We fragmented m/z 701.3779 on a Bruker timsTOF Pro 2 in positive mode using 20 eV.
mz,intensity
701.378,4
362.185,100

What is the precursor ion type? [2M+Na]+. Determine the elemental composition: C20H25N3O2.
